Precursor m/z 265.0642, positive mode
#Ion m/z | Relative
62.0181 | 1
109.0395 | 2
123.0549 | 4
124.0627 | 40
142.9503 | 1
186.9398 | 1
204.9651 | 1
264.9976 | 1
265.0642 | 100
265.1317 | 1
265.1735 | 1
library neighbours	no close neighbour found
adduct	[M+H]+
neutral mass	264.0569
candidate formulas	C12H12N2O3S (+0.2 ppm), C10H14FO5P (+2.4 ppm), C9H16ClF3OS (+2.6 ppm), C7H15F3N2OS2 (-3.3 ppm); 20 CHNOPSFCl formulas within 5 ppm
formula	C12H12N2O3S
fragments	124.0627 C6H8N2O+; 123.0549 C6H7N2O+
rdbe	8
smiles	COc1ccc(NS(=O)(=O)c2ccccc2)cn1
name	N-(6-methoxy-3-pyridinyl)benzenesulfonamide
instrument	Orbitrap ID-X
collision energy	20% (normalized)
